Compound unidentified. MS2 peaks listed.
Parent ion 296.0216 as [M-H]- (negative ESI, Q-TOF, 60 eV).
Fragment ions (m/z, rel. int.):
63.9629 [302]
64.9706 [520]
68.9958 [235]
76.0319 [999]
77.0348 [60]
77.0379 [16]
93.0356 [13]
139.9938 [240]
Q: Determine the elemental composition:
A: C10H10F3NO4S
Q: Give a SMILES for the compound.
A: CN(CC(F)(F)F)S(=O)(=O)c1ccc(C(=O)O)cc1
